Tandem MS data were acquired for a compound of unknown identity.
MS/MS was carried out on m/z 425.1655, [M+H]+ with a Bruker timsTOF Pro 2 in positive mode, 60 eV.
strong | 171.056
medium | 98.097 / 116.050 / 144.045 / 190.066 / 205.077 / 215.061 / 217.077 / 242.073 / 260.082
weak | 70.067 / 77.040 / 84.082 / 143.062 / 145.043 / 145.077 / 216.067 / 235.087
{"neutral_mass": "424.1569", "precursor_ion": "C22H25N4O3S+", "fragments": "260.082 C16H10N3O+, 242.073 C16H8N3+, 171.056 C10H7N2O+, 143.062 C9H7N2+, 98.097 C6H12N+, 84.082 C5H10N+, 70.067 C4H8N+", "diagnostic_ions": "77.040 = phenyl", "formula": "C22H24N4O3S", "rdbe": "13", "groups": "amide; sulfonamide; benzene ring; pyrazole", "smiles": "O=C(Nc1cccc(S(=O)(=O)N2CCCCCC2)c1)c1cnn(-c2ccccc2)c1", "name": "N-[3-(azepane-1-sulfonyl)phenyl]-1-phenyl-1H-pyrazole-4-carboxamide"}
